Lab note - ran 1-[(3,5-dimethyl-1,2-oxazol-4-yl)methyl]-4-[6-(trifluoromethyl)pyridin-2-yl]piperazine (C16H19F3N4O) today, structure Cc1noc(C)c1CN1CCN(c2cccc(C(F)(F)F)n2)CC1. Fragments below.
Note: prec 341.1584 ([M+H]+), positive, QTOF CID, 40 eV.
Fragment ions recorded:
68.0505:65 110.0605:100 163.0480:2 169.0577:4 187.0486:2 189.0639:42 215.0799:5 230.0905:5 232.1059:10
CCS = 176.0
